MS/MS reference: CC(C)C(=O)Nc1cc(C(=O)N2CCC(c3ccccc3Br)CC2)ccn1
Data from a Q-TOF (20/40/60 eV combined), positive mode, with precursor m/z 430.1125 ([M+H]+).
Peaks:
```
78.0340	67 "C5H4N+"
95.0608	350 "C5H7N2+"
121.0402	147 "C6H5N2O+"
123.0559	170 "C6H7N2O+"
129.0706	54 "C10H9+"
144.0939	97 "C11H12+"
343.0442	53 "C17H16BrN2O+"
360.0713	768 "C17H19BrN3O+"
412.1026	95 "C21H23BrN3O+"
430.1141	1000 "C21H25BrN3O2+"
```
